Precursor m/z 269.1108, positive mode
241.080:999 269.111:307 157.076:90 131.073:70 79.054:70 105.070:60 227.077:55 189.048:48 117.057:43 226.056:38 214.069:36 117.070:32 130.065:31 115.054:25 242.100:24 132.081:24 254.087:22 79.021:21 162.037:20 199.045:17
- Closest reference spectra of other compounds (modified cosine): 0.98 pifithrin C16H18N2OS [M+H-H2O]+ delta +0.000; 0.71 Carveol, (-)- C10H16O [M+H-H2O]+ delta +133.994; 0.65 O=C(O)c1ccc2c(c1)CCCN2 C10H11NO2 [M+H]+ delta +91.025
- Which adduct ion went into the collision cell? [M+H]+
- Neutral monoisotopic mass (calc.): 268.1034
- Candidate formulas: C16H16N2S (+0.4 ppm), C8H12N8O3 (+1.1 ppm), C15H18ClFO (+1.9 ppm), C13H17FN2OS (-3.9 ppm); 11 CHNOPSFCl formulas within 5 ppm
- So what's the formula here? C16H16N2S
- What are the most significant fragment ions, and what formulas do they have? 241.080 C14H13N2S+; 226.056 C13H10N2S+; 79.054 C6H7+
- Chemotaxonomic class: Azoles / Imidazoles
- Chemical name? Pifithrin-Beta
- Tentative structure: Cc1ccc(-c2cn3c4c(sc3n2)CCCC4)cc1
- Instrument: Orbitrap ID-X
- Energy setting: NCE 60
